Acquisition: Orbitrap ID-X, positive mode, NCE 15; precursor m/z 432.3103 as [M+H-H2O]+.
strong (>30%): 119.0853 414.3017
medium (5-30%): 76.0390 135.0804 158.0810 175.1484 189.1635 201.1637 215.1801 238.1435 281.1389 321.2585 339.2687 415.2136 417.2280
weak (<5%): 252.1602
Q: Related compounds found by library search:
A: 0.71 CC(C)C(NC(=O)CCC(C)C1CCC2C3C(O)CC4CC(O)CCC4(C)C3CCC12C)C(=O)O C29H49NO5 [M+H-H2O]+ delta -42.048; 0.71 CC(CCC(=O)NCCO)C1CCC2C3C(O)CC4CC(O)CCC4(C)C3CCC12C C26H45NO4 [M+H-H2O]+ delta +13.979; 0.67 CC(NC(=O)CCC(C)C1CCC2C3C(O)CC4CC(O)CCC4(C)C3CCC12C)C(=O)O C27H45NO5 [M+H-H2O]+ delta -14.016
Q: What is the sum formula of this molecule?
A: C26H43NO5
Q: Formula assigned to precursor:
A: C26H42NO4+
Q: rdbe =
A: 6
Q: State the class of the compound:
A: Lipids and lipid-like molecules > Steroids and steroid derivatives > Bile acids, alcohols and derivatives
Q: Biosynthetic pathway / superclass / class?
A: Terpenoids / Steroids / Cholane steroids
Q: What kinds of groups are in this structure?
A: carboxylic acid; amide; alcohol; steroid-type tetracycle
Q: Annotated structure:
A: CC(CCC(=O)NCC(=O)O)C1CCC2C3C(O)CC4CC(O)CCC4(C)C3CCC12C
Q: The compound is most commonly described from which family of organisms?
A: Hominidae
